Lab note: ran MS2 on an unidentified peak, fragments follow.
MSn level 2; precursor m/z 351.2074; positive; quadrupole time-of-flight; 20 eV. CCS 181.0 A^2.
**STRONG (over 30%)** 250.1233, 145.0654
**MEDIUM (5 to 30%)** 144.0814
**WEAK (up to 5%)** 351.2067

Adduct [M+H]+ -> M = 351.2074 - 1.0073 = 350.2001 Da
Mass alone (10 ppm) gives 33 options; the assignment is C22H26N2O2, error +2.0 ppm, RDBE 11.
Going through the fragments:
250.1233 C17H16NO+, loss of C5H11NO
145.0654 C10H9O+, loss of C12H18N2O
144.0814 C10H10N+, loss of C12H17NO2
Give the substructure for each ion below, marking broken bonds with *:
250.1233 *Cc1ccccc1NCC1=Cc2ccccc2OC1
145.0654 *CC1=Cc2ccccc2OC1
Annotation: OC1CCN(Cc2ccccc2NCC2=Cc3ccccc3OC2)CC1, C22H26N2O2
